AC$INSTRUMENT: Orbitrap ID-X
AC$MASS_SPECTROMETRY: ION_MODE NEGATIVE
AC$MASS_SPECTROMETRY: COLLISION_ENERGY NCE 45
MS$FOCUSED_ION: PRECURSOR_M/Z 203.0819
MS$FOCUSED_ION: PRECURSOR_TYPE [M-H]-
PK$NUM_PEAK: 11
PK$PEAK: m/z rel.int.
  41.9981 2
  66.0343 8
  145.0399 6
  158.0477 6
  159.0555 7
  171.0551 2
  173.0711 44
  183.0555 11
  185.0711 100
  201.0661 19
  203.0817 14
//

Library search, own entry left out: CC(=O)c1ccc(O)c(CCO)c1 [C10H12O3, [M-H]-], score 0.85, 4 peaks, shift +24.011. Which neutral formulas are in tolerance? C6H13ClN6 (+0.8 ppm), C6H12F4N2O (+2.9 ppm), C11H12N2O2 (-3.4 ppm). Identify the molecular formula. C11H12N2O2. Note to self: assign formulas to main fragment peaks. 185.0711 C11H9N2O-; 173.0711 C10H9N2O-; 159.0555 C9H7N2O-. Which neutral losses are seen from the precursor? H2O (water) to 185.0711; CH2O (formaldehyde) to 173.0711. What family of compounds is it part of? Organoheterocyclic compounds > Diazanaphthalenes. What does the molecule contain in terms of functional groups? alcohol; benzene ring; pyrimidine. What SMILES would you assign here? OCCCc1nc(O)c2ccccc2n1. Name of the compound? Pegamine. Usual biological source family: Nitrariaceae.
